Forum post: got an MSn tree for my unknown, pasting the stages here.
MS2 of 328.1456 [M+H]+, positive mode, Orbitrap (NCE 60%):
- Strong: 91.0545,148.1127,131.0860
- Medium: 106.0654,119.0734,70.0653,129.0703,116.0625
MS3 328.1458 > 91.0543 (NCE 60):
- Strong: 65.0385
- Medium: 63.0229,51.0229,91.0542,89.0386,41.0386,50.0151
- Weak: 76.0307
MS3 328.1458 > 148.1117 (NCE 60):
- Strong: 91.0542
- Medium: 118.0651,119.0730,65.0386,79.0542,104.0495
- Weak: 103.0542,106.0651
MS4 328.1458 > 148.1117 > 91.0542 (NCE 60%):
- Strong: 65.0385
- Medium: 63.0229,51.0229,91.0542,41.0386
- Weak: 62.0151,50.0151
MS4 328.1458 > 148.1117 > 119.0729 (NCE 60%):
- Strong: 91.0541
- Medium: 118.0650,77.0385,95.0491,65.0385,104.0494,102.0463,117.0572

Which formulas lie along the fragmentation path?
C18H19FN3O2+ -(C11H12FN3O2)-> C7H7+
C18H19FN3O2+ -(C8H5FN2O2)-> C10H14N+ -(C3H7N)-> C7H7+
C18H19FN3O2+ -(C8H5FN2O2)-> C10H14N+ -(C2H5)-> C8H9N+
Question: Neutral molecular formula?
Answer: C18H18FN3O2
Question: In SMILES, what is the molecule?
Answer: NC(=O)c1cc(NC(=O)NC2(Cc3ccccc3)CC2)ccc1F
